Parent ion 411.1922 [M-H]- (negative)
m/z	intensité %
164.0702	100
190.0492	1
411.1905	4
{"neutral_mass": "412.1998", "formula": "C23H28N2O5", "smiles": "COc1ccc(C2(CNC(=O)NC(Cc3ccccc3)C(=O)O)CCOCC2)cc1", "instrument": "Orbitrap ID-X", "collision_energy": "15% (normalized)"}
